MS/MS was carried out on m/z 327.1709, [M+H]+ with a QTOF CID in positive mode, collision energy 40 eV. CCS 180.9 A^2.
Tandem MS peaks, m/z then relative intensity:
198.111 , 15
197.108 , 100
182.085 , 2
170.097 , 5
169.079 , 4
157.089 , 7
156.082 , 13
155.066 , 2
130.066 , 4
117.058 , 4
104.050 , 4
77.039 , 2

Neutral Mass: 326.1630
Precursor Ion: C19H23N2O3+
Fragments: 197.108 C13H13N2+, 169.079 C11H9N2+, 104.050 C7H6N+
Diagnostic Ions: 77.039 = phenyl
Formula: C19H22N2O3
Rdbe: 10
Groups: ester; alcohol; benzene ring; pyrazole
Smiles: O=C(OCc1nn(-c2ccccc2)c2c1CCC2)C1(O)CCCC1
Name: {1-phenyl-1H,4H,5H,6H-cyclopenta[c]pyrazol-3-yl}methyl 1-hydroxycyclopentane-1-carboxylate
